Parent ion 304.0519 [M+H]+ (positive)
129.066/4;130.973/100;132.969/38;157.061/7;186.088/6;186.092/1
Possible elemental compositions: C11H14ClN3O3S (+0.6 ppm), C12H15ClNO4P (+6.3 ppm), C8H14FNO8S (+7.3 ppm), C9H11ClFN7S (-7.6 ppm), C10H11FN3O5P (+8.5 ppm); 57 CHNOPSFCl formulas within 10 ppm. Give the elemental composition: C11H14ClN3O3S. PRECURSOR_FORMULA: C11H15ClN3O3S+. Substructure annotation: amide, urea, morpholine, thiophene, aryl chloride. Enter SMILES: NC(=O)C1CN(C(=O)NCc2ccc(Cl)s2)CCO1. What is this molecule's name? N4-[(5-chlorothiophen-2-yl)methyl]morpholine-2,4-dicarboxamide. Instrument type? Bruker timsTOF Pro 2. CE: 20 eV. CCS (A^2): 163.6.
